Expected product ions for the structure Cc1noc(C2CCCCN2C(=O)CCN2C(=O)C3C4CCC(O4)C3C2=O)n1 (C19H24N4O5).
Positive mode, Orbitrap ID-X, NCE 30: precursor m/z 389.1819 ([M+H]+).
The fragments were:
316.1863 5
222.0762 100 C11H12NO4+
194.0802 5
168.1129 5 C8H14N3O+
84.0804 25 C5H10N+
74.0959 8
72.0804 13 C4H10N+
70.0649 4 C4H8N+
55.0176 5 C3H3O+
